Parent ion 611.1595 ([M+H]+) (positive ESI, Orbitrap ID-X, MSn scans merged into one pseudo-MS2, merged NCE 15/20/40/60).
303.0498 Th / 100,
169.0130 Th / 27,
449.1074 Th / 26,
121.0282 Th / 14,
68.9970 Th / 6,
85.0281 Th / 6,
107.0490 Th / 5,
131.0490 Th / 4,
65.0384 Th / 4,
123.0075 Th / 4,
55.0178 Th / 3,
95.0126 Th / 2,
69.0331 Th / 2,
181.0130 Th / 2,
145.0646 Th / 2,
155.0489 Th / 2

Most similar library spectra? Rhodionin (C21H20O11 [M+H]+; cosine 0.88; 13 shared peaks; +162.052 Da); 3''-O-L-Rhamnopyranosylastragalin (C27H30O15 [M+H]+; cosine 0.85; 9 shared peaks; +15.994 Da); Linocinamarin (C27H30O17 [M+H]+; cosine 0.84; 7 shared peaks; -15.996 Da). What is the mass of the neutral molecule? 610.1534. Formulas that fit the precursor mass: C16H29ClF6N8O6S (-0.2 ppm), C18H35ClF3N2O13P (+0.8 ppm), C27H30O16 (-1.9 ppm), C25H30ClF3N2O10 (-3.1 ppm); 508 CHNOPSFCl formulas within 5 ppm. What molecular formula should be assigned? C27H30O16. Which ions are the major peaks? 449.1074 C21H21O11+, 303.0498 C15H11O7+, 123.0075 C6H3O3+, 85.0281 C4H5O2+, 68.9970 C3HO2+, 65.0384 C5H5+, 55.0178 C3H3O+. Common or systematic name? Sinocrassoside C1. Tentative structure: CC1OC(Oc2cc(O)c3c(=O)c(OC4OC(CO)C(O)C(O)C4O)c(-c4ccc(O)cc4)oc3c2O)C(O)C(O)C1O. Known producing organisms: Sinocrassula indica, Sedum sarmentosum.
